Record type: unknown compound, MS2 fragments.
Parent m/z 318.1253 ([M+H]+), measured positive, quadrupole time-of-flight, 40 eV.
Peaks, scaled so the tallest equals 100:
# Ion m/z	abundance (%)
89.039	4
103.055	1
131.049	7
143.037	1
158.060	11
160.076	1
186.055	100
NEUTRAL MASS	317.1176
PRECURSOR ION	C16H17FN3O3+
FRAGMENTS	186.055 C11H8NO2+; 158.060 C10H8NO+
FORMULA	C16H16FN3O3
RDBE	10
GROUPS	amide, benzene ring, pyridine, pyrrolidine
SMILES	Cn1cc(C(=O)N2CC(F)CC2C(N)=O)c2ccccc2c1=O
